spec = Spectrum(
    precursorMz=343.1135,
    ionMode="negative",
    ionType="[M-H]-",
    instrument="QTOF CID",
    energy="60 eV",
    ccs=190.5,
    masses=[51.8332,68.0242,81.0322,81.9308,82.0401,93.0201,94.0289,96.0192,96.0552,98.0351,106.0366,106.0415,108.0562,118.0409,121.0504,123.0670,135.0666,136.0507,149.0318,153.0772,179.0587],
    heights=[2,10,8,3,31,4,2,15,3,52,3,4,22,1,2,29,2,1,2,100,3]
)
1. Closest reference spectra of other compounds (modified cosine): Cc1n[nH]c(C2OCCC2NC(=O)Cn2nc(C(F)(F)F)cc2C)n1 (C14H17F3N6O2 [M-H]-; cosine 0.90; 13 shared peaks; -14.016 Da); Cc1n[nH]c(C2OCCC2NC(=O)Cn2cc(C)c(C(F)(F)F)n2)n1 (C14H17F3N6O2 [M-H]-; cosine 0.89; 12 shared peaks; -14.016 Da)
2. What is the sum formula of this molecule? C13H15F3N6O2
3. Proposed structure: Cc1cn(CC(=O)NC2CCOC2c2ncn[nH]2)nc1C(F)(F)F
